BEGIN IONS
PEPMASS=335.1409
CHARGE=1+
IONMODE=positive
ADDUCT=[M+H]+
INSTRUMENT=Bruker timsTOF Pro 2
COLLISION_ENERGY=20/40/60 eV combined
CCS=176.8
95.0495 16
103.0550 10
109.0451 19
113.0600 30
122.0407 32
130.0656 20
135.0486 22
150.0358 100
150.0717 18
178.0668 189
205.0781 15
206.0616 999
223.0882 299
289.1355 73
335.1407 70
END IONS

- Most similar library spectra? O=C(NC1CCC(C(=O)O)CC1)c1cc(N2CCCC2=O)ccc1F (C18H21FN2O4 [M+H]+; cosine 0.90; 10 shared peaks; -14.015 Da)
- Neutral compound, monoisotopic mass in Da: 334.1329
- Possible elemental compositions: C17H19FN2O4 (+2.2 ppm), C9H23FN4O6S (+4.2 ppm), C11H24ClFN2O6 (+8.8 ppm); 65 CHNOPSFCl formulas within 10 ppm
- Predicted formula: C17H19FN2O4
- Which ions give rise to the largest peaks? 289.1355 C16H18FN2O2+, 223.0882 C11H12FN2O2+, 206.0616 C11H9FNO2+, 178.0668 C10H9FNO+, 150.0358 C8H5FNO+, 122.0407 C7H5FN+
- Functional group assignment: carboxylic acid; amide; lactam; benzene ring; aryl fluoride
- Structure, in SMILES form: C(=O)(O)C(C)(NC(=O)c1cc(N2CCCC2=O)ccc1F)C1CC1
